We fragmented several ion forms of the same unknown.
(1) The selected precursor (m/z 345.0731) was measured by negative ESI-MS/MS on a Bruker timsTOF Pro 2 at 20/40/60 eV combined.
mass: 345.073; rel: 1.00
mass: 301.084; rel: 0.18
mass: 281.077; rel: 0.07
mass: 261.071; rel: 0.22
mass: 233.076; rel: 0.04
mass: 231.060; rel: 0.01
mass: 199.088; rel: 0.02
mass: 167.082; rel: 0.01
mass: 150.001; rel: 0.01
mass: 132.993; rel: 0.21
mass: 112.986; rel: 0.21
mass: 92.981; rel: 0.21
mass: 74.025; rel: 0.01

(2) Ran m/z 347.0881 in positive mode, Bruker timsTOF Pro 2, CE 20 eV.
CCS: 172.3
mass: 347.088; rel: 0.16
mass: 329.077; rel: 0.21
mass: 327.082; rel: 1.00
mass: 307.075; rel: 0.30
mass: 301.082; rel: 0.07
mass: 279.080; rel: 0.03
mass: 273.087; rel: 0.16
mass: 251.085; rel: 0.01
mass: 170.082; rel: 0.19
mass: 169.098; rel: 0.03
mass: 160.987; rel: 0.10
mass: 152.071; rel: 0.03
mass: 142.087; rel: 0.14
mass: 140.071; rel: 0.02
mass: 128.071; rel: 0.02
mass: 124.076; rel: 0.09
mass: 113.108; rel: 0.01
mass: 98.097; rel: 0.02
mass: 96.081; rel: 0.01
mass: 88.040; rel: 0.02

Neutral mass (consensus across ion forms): 346.0804 from 345.0731 as [M-H]-, 346.0808 from 347.0881 as [M+H]+
{"formula": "C14H16F2N2O4S", "fragments": "from the [M-H]- precursor, 301.084 C13H15F2N2O2S-, 132.993 C5H3F2S-, 112.986 C5H2FS-, 92.981 C5HS-", "smiles": "O=C(O)CN1CCCCC(NC(=O)c2cscc2C(F)F)C1=O", "name": "2-{3-[4-(difluoromethyl)thiophene-3-amido]-2-oxoazepan-1-yl}acetic acid"}
